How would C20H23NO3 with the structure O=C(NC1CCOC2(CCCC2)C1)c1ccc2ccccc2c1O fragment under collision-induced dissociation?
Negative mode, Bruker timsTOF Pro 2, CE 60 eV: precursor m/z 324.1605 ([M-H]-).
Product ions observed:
212.072=0.05 [C13H10NO2-];168.046=0.08 [C11H6NO-];143.050=1.00 [C10H7O-];141.035=0.04 [C10H5O-];115.056=0.07 [C9H7-]
